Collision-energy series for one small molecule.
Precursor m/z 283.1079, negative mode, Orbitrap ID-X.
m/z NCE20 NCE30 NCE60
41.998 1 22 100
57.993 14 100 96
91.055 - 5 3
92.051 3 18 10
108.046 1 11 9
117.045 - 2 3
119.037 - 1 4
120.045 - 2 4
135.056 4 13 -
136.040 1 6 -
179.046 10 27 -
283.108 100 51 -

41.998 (CNO-) becomes the base peak at high energy, while 283.108 (C16H15N2O3-) holds that role at low energy.
Adduct	[M-H]-
Fragments	179.046 C8H7N2O3-, 135.056 C7H7N2O-, 108.046 C6H6NO-, 92.051 C6H6N-, 57.993 CNO2-, 41.998 CNO-
Formula	C16H16N2O3
Class	Benzoic acids and derivatives
Smiles	O=C(NO)c1cccc(C(=O)NCCc2ccccc2)c1
